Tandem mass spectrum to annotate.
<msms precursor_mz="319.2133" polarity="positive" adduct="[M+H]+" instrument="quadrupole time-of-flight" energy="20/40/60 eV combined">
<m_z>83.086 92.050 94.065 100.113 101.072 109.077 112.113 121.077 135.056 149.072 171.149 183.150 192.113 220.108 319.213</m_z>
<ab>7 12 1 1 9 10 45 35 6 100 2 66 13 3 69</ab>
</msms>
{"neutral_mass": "318.2056", "precursor_ion": "C17H27N4O2+", "formula": "C17H26N4O2", "rdbe": "7", "smiles": "O=C(CN(C)CC(=O)NC1CCCCC1)Nc1cccc(C)n1"}
